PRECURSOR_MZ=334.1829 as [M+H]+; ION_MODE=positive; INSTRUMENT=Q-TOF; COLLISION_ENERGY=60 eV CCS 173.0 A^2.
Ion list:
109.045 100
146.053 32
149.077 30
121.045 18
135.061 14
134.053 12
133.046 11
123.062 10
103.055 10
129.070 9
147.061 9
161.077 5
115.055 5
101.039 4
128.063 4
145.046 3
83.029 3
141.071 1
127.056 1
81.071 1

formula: C19H24FNO3
fragments: 149.077 C10H10F+; 146.053 C10H7F+; 135.061 C9H8F+; 121.045 C8H6F+; 109.045 C7H6F+
diagnostic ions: 109.045 = fluorobenzyl
smiles: O=C(N1CCC2(CCOC2)C1)C1(c2cccc(F)c2)CCOCC1
